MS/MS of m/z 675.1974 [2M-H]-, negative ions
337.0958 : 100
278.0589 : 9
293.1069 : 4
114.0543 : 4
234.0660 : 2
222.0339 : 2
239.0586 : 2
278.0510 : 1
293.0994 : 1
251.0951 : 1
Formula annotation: C16H19ClN2O4
Resolved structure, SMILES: CC(=O)NC(CC(=O)N1CCC(C(=O)O)C1)c1ccc(Cl)cc1
Which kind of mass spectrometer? Bruker timsTOF Pro 2
Which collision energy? 40 eV
Collision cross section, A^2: 251.9
